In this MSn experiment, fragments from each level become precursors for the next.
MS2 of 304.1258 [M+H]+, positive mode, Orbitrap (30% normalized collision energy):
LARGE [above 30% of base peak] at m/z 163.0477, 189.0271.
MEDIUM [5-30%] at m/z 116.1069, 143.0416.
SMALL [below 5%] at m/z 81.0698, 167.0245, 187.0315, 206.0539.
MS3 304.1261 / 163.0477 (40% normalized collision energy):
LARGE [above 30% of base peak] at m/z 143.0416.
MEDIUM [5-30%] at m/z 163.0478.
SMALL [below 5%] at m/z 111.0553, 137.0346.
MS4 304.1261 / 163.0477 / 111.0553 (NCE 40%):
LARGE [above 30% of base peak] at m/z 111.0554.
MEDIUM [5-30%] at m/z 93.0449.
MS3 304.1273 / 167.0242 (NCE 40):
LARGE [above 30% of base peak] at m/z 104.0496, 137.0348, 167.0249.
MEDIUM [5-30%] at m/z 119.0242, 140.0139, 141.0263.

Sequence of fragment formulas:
C13H17F3N3O2+, minus C7H11NO2 gives C6H6F3N2+
Formula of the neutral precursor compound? C13H16F3N3O2
Canonical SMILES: c1(C(F)(F)F)ccc(NC(=O)NC2(CO)CCCC2)cn1
Which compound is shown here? 3-[1-(hydroxymethyl)cyclopentyl]-1-[6-(trifluoromethyl)pyridin-3-yl]urea
